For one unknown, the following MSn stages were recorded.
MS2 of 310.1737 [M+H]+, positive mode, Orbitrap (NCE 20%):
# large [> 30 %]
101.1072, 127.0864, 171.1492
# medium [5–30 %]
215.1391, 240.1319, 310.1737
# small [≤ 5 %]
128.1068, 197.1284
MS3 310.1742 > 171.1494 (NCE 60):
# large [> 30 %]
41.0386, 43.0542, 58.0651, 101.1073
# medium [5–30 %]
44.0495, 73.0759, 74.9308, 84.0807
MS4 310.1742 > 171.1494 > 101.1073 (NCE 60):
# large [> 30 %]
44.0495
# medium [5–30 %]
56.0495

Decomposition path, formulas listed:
C13H23F3N3O2+ -(C4H4F3NO)-> C9H19N2O+ -(C4H6O)-> C5H13N2+
{"formula": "C13H22F3N3O2", "smiles": "CC(C)C(=O)N1CCCN(C(=O)NC(C)C(F)(F)F)CC1"}
